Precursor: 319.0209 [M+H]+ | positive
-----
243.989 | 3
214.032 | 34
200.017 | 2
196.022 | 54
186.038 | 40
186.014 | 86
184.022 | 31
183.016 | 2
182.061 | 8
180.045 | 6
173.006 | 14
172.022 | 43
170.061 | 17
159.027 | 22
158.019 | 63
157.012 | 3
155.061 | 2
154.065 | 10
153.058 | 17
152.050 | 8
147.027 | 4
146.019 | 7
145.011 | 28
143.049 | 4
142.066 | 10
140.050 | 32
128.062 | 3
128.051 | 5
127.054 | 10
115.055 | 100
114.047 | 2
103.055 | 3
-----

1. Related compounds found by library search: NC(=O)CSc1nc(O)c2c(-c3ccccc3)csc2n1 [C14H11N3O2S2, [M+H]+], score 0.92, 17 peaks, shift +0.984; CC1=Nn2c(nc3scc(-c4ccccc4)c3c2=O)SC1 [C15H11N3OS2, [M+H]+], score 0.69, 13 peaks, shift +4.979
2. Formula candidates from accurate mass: C14H10N2O3S2 (+1.1 ppm), C9H5F3N6O2S (-3.3 ppm), C8H12FO10P (-5.0 ppm); 93 CHNOPSFCl formulas within 10 ppm
3. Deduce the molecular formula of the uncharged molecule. C14H10N2O3S2
4. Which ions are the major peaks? 196.022 C12H6NS+
5. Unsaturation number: 11
6. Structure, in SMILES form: O=C(O)CSc1nc(O)c2c(-c3ccccc3)csc2n1
7. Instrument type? Bruker timsTOF Pro 2
8. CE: 60 eV
9. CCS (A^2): 167.8
